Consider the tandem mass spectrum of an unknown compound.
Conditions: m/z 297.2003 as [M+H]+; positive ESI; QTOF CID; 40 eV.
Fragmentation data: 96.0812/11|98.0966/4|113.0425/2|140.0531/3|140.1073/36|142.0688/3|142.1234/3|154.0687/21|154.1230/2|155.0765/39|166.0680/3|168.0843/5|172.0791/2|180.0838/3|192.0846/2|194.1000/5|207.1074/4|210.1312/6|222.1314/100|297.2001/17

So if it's [M+H]+, the molecule itself is 297.2003 - 1.0073 = 296.1930 Da.
Entry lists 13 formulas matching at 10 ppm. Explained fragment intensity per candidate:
C11H23F3N6 -2.0 ppm, 6%
C16H28N2OS +2.7 ppm, 95%
C9H25FN8S +7.9 ppm, 69%
The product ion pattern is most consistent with C16H28N2OS (mass error +2.7 ppm, RDBE 4).
MS2 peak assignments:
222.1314 C13H20NS+, loss of C3H9NO
155.0765 C8H13NS+, loss of C8H16NO
154.0687 C8H12NS+, loss of C8H17NO
140.1073 C8H14NO+, loss of C8H15NS
96.0812 C6H10N+, loss of C10H19NOS
Bond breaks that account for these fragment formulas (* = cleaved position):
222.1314 *CCC(CC*)Cc1nc(C(C)(C)C)cs1
155.0765 *Cc1nc(C(C)(C)C)cs1
154.0687 *Cc1nc(C(C)(C)C)cs1
140.1073 *C1CCN(CCCO)CC1
All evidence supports C16H28N2OS with the connectivity CC(C)(C)c1csc(CC2CCN(CCCO)CC2)n1.
